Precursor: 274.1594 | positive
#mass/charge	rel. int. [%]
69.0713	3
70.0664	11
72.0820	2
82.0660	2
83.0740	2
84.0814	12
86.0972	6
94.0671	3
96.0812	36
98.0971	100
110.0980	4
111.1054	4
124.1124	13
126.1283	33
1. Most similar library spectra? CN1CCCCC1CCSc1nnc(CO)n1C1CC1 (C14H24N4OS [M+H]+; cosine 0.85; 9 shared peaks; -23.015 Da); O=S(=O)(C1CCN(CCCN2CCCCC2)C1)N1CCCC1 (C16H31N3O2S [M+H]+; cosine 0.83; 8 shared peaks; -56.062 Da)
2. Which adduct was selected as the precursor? [M+H]+
3. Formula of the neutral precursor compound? C12H23N3O2S
4. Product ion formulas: 126.1283 C8H16N+, 124.1124 C8H14N+, 98.0971 C6H12N+, 96.0812 C6H10N+, 84.0814 C5H10N+
5. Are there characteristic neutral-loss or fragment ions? 84.0814 = tetrahydropyridinium (piperidine type)
6. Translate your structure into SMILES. CC(CN1CCCCC1)NS(=O)(=O)CCCC#N
7. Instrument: Bruker timsTOF Pro 2
8. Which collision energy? 60 eV
